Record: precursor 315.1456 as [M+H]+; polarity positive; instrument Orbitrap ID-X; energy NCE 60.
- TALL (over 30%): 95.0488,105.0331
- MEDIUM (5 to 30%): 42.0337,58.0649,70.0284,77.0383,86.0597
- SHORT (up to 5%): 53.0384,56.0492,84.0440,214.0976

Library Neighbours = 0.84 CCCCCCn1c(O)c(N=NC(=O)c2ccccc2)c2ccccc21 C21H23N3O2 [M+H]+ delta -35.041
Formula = C16H18N4O3
Smiles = O=C(NC1CC1)N1CCOC(c2noc(-c3ccccc3)n2)C1
